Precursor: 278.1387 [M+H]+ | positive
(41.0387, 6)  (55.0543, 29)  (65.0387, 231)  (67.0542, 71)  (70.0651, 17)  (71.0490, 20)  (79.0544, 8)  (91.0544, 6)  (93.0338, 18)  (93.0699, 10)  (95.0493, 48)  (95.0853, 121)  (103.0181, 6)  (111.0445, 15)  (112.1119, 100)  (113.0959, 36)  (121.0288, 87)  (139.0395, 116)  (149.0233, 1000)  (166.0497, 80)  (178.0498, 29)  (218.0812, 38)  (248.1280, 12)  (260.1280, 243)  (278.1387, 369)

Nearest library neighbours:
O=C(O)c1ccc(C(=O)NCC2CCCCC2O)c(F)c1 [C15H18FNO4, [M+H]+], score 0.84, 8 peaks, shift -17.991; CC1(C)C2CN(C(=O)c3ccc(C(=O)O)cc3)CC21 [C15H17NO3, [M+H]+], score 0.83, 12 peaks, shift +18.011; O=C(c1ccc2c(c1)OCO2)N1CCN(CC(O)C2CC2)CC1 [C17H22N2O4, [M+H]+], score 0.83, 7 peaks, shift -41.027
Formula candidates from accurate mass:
C15H19NO4 (+0.1 ppm), C9H20N5O3P (+3.8 ppm), C16H20FNS (+5.0 ppm); 10 CHNOPSFCl formulas within 5 ppm
Provide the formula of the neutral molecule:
C15H19NO4
PRECURSOR_FORMULA:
C15H20NO4+
Annotated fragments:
260.1280 C15H18NO3+; 166.0497 C8H8NO3+; 149.0233 C8H5O3+; 121.0288 C7H5O2+; 112.1119 C7H14N+; 95.0853 C7H11+; 67.0542 C5H7+; 65.0387 C5H5+
Structure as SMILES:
O=C(O)c1ccc(C(=O)N2CCCC2CCCO)cc1
Instrument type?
Orbitrap ID-X
Which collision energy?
merged NCE 20/30/60
